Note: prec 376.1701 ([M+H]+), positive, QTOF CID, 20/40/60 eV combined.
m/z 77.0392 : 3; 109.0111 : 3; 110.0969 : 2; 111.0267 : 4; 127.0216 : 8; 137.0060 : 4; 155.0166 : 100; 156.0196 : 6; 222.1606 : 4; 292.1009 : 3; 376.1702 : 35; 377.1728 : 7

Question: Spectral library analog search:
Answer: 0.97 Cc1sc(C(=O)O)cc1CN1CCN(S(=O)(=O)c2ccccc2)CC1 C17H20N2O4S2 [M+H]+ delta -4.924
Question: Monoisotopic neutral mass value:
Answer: 375.1617
Question: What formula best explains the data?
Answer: C19H25N3O3S
Question: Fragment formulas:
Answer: 155.0166 C7H7O2S+, 127.0216 C6H7OS+, 111.0267 C6H7S+
Question: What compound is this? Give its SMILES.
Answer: Cc1sc(C(=O)O)cc1CN1CC2CCCC2(c2nc(C(C)C)no2)C1
